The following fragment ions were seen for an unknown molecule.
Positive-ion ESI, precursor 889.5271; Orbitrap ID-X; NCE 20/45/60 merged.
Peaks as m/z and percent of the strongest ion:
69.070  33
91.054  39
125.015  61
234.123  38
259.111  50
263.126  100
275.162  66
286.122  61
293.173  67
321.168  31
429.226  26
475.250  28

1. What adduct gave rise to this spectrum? [M+Na]+
2. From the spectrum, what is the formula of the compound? C47H78O14
3. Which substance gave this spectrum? Dianemycin
4. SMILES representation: COC1CCC(OC2CC(C3(C)CCC4(CC(O)C(C)C(C(C)C=C(C)C(=O)C(C)CC(C)C(=O)O)O4)O3)OC3(OC(C4OC(O)(CO)C(C)CC4C)CC3C)C2C)OC1C
